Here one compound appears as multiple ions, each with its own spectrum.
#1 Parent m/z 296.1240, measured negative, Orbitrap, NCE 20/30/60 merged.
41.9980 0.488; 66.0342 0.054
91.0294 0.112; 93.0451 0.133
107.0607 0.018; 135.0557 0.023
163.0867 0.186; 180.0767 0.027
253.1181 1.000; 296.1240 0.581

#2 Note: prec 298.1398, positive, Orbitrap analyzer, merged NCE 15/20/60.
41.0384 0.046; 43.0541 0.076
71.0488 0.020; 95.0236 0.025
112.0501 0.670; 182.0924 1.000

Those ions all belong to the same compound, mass 297.1313 from 296.1240 as [M-H]-; 297.1325 from 298.1398 as [M+H]+.
1. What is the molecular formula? C13H19N3O5
2. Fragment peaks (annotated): from the [M+H]+ precursor, 182.0924 C8H12N3O2+, 112.0501 C4H6N3O+, 43.0541 C3H7+, 41.0384 C3H5+
3. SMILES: c1(=O)nc(NC(=O)C(C)C)ccn1C1CC(O)C(CO)O1
